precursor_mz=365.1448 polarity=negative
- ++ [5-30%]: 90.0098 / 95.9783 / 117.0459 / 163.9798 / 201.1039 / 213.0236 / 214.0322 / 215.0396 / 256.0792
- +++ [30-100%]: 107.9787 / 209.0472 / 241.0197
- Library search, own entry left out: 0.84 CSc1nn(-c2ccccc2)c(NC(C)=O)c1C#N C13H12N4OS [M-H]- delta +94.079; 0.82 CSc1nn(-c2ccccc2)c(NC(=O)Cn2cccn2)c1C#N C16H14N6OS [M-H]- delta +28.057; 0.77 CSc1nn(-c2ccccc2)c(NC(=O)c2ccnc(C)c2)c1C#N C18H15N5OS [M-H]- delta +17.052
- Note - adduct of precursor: [M-H]-
- Composition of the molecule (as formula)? C20H22N4OS
- Label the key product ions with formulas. 241.0197 C11H5N4OS-, 215.0396 C10H7N4S-, 213.0236 C10H5N4S-, 209.0472 C11H5N4O-
- Loss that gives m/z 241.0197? C9H16
- What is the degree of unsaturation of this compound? 12
- Give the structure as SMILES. CSc1nn(-c2ccccc2)c(NC(=O)CC2CC3CCC2C3)c1C#N
- Record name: 2-{bicyclo[2.2.1]heptan-2-yl}-N-[4-cyano-3-(methylsulfanyl)-1-phenyl-1H-pyrazol-5-yl]acetamide
- Which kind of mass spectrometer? Bruker timsTOF Pro 2
- Which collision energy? 60 eV
- Collision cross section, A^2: 194.7
